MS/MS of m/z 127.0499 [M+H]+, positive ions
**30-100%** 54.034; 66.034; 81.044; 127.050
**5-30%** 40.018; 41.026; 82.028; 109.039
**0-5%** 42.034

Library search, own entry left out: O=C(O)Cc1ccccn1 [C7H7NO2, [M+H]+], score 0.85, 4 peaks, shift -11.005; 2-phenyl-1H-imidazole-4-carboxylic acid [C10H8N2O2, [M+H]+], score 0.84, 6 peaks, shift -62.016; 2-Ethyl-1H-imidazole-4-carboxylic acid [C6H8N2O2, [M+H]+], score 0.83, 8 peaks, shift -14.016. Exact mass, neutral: 126.0429. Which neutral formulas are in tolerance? C5H6N2O2 (-2.4 ppm). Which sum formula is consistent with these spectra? C5H6N2O2. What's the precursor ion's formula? C5H7N2O2+. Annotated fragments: 109.039 C5H5N2O+; 81.044 C4H5N2+; 66.034 C4H4N+. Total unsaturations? 4. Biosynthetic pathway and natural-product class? Alkaloids / Histidine alkaloids. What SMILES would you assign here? Cc1ncc(C(=O)O)[nH]1. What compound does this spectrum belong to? 2-Methyl-1H-imidazole-4-carboxylic acid. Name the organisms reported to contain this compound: Pelomonas puraquae. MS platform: Orbitrap ID-X. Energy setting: NCE 60%.
